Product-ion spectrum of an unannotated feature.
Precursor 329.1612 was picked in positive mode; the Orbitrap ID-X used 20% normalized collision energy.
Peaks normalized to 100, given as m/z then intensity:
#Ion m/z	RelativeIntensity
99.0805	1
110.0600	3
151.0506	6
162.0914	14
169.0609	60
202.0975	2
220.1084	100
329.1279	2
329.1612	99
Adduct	[M+H]+
Neutral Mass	328.1535
Precursor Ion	C17H21N4O3+
Fragments	220.1084 C11H14N3O2+, 162.0914 C10H12NO+, 151.0506 C7H7N2O2+
Formula	C17H20N4O3
Groups	amide, pyridine, pyrrolidine, pyrazole
Smiles	Cc1cccc(OC2CCN(C(=O)c3cc4n(n3)CCCO4)C2)n1
